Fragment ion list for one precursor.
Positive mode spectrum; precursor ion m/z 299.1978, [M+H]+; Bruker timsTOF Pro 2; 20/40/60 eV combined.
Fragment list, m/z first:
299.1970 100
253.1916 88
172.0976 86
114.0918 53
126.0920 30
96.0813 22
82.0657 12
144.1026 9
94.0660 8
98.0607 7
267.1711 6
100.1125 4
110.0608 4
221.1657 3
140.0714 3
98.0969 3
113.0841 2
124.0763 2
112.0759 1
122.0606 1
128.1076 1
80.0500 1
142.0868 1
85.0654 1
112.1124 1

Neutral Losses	CH2O2 (formic acid (or H2O + CO)) to 253.1916
Formula	C15H26N2O4
Smiles	COCC1(C(=O)O)CCCN1CC(=O)N1CCCCCC1
